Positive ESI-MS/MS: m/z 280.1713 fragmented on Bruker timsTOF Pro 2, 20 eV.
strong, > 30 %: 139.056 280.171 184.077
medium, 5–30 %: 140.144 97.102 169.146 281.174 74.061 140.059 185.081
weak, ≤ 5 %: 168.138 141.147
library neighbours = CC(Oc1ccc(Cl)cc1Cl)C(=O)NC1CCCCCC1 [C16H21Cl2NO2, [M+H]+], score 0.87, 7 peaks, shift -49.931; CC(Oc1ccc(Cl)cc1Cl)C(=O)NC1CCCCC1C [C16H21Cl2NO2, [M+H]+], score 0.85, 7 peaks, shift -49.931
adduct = [M+H]+
formula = C16H22FNO2
precursor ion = C16H23FNO2+
groups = amide, benzene ring, aryl fluoride
smiles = CC(Oc1ccc(F)cc1)C(=O)NC1CCCCC1C
